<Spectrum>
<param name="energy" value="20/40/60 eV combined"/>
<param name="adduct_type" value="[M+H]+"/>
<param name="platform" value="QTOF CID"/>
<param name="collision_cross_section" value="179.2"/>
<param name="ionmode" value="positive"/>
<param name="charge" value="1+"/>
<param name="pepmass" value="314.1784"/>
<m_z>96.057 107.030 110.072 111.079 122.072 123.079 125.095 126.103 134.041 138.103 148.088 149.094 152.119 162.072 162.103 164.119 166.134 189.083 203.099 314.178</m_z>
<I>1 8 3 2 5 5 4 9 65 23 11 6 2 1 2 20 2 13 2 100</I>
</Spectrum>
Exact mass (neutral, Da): 313.1703. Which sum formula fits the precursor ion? C17H21FN5+. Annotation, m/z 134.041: C8H5FN+. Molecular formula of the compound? C17H20FN5. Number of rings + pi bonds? 10. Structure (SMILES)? c12nc(C(C)C)nn1CC(NCc1ccc(C#N)cc1F)CC2.
